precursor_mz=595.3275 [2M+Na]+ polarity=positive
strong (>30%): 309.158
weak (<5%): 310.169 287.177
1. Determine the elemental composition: C17H22N2O2
2. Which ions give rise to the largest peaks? 309.158 C17H22N2NaO2+
3. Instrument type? Bruker timsTOF Pro 2
4. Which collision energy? 20/40/60 eV combined
5. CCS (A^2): 231.4
